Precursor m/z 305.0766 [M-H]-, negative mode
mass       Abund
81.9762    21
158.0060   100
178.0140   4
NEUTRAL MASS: 306.0838
CANDIDATE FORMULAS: C15H15FN2O2S (+0.2 ppm), C10H15F5N2OS (+4.4 ppm), C14H20ClFO2S (-5.8 ppm), C15H18N2OS2 (-7.1 ppm), C20H15ClO (+8.9 ppm); 63 CHNOPSFCl formulas within 10 ppm
FORMULA: C15H15FN2O2S
FRAGMENTS: 178.0140 C9H5FNS-; 158.0060 C9H4NS-; 81.9762 C3NS-
SMILES: O=C(NCc1nc(-c2ccccc2F)cs1)C1CCOC1
INSTRUMENT: Bruker timsTOF Pro 2
COLLISION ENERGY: 40 eV
CCS: 175.5
